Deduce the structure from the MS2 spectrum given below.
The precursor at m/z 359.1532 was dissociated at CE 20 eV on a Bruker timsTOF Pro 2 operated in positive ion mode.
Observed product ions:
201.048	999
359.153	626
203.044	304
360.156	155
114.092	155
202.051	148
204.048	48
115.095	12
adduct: [M+H]+
formula: C20H23ClN2O2
smiles: O=C(CN1CCC(O)CC1)NC(c1ccccc1)c1ccc(Cl)cc1
